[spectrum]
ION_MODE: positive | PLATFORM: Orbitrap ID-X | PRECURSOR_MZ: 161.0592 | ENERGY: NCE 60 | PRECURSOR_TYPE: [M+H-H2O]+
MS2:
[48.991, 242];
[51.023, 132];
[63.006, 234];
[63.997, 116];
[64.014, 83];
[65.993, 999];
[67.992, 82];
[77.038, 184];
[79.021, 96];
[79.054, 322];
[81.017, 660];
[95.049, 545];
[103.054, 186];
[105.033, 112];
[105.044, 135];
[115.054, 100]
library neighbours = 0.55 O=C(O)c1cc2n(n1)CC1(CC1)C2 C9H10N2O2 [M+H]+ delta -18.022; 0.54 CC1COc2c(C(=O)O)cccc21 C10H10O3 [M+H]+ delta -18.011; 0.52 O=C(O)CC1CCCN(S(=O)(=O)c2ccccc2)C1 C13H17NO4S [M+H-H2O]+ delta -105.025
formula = C10H10O3
fragments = 115.054 C9H7+; 105.033 C7H5O+; 103.054 C8H7+; 95.049 C6H7O+; 79.054 C6H7+; 77.038 C6H5+
neutral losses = CH2O2 (formic acid (or H2O + CO)) to 115.054
class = Coumarans
smiles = CC1Cc2cccc(C(=O)O)c2O1
